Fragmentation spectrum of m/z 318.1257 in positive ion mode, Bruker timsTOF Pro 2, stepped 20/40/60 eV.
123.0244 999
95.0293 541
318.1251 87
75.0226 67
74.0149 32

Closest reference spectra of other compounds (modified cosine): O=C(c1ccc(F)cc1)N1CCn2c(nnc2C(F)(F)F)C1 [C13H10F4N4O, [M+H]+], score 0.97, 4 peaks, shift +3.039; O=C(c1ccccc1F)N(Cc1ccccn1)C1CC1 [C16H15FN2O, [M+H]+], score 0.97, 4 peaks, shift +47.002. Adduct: [M+H]+. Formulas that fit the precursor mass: C11H19F4N3OS (-0.2 ppm), C11H20ClN7S (-1.6 ppm), C16H16FN3O3 (+2.7 ppm); 51 CHNOPSFCl formulas within 10 ppm. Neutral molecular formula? C16H16FN3O3. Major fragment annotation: 123.0244 C7H4FO+; 95.0293 C6H4F+; 75.0226 C6H3+. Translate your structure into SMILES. c1ccc(C(=O)N2CCN(C(=O)c3cc(C)no3)CC2)cc1F.
